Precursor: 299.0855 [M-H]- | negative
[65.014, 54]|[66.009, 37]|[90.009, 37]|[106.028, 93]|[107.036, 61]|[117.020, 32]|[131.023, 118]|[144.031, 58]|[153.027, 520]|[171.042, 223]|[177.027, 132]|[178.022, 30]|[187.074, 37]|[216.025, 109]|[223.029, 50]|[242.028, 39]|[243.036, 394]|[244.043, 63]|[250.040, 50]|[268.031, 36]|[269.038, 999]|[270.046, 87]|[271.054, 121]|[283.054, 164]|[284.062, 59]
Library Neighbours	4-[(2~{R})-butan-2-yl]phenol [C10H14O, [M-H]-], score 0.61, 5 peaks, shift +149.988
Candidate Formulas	C13H20ClF3S (+0.5 ppm), C8H20N4O4S2 (+0.6 ppm), C14H10F2N6 (-2.4 ppm), C11H19F2O5P (-3.5 ppm); 25 CHNOPSFCl formulas within 5 ppm
Formula	C14H10F2N6
Precursor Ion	C14H9F2N6-
Fragments	283.054 C13H5F2N6-, 271.054 C12H5F2N6-, 269.038 C12H3F2N6-, 243.036 C11H3F2N5-, 171.042 C7H3N6-
Rdbe	12
Class	Organoheterocyclic compounds > Imidazopyrimidines > Purines and purine derivatives
Groups	aniline nitrogen, nitrile, benzene ring, imidazole, pyrimidine, aryl fluoride
Smiles	CCn1cnc2c(Nc3cc(F)cc(F)c3)nc(C#N)nc21
Name	Cruzain-IN-1
Instrument	Orbitrap ID-X
Collision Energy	NCE 60%
